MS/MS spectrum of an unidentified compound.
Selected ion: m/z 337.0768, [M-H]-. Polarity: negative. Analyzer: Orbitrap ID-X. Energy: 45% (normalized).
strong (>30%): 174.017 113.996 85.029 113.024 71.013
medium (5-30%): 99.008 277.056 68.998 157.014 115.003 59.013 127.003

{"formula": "C12H18O11", "smiles": "O=C1OC(C(O)CO)C(O)=C1OC1OC(CO)C(O)C(O)C1O", "name": "ascorbyl glucoside"}
